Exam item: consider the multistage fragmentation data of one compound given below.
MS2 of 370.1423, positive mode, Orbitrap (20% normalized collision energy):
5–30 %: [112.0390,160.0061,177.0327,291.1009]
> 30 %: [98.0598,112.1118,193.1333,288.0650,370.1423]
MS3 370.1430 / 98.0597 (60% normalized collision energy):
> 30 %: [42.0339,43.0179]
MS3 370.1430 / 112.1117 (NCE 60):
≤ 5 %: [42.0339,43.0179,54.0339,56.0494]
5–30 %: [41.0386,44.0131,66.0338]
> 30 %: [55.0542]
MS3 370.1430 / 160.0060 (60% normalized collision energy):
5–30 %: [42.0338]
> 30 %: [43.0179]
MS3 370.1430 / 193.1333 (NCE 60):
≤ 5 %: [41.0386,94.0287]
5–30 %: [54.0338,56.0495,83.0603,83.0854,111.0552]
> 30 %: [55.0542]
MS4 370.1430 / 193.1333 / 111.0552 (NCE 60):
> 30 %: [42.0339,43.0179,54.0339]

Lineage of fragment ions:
C16H24N3O5S+, minus C11H16N2O4S gives C5H8NO+
C16H24N3O5S+, minus C9H10N2O5S gives C7H14N+
C16H24N3O5S+, minus C11H18N2O2 gives C5H6NO3S+
C16H24N3O5S+, minus C5H7NO4S gives C11H17N2O+, minus C6H10 gives C5H7N2O+
ADDUCT	[M+H]+
FORMULA	C16H23N3O5S
SMILES	Cc1noc(C)c1S(=O)(=O)NC(=O)C1CC(=O)N(C2CCCCC2)C1
